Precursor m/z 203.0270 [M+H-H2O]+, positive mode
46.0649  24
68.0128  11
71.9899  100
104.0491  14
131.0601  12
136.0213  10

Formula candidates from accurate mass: C9H10ClFO3 (+0.2 ppm), C8H10FO4P (+1.0 ppm), C7H12ClF3S (+1.2 ppm), C10H8N2O2S (-1.6 ppm), C5H11F2O5P (-4.2 ppm); 11 CHNOPSFCl formulas within 5 ppm. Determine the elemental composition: C10H8N2O2S. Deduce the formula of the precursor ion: C10H7N2OS+. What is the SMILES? Nc1c(-c2ccccc2)nsc1C(=O)O. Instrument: Orbitrap ID-X. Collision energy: 45% (normalized).
